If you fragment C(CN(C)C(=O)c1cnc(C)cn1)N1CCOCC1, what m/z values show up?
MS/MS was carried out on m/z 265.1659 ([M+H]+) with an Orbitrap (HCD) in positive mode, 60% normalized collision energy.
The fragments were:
30-100%: [111.0550]
5-30%: [178.0976,139.0501,66.0335]
0-5%: [93.0445,52.0180]
